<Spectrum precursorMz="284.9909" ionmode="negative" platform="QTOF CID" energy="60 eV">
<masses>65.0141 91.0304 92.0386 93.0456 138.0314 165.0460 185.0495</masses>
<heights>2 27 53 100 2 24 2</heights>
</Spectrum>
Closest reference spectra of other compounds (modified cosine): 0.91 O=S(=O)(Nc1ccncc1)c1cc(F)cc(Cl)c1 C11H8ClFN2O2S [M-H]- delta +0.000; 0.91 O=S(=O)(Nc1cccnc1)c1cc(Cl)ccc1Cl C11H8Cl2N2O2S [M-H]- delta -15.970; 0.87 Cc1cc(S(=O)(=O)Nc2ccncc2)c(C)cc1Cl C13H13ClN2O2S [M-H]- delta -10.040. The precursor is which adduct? [M-H]-. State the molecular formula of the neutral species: C11H8ClFN2O2S. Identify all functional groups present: sulfonamide, benzene ring, pyridine, aryl fluoride, aryl chloride. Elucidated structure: O=S(=O)(Nc1ccncc1)c1cccc(Cl)c1F.
